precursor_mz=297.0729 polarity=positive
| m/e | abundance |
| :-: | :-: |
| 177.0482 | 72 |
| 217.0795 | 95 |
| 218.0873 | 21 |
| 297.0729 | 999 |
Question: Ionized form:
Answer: [M+H]+
Question: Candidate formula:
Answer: C13H16N2O2S2
Question: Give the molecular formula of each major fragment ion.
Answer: 217.0795 C12H13N2S+, 177.0482 C9H9N2S+
Question: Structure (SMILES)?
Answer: Cc1cccc2nc(N3CCC(S(C)(=O)=O)C3)sc12
Question: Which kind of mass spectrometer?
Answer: Orbitrap ID-X
Question: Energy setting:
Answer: 20% (normalized)
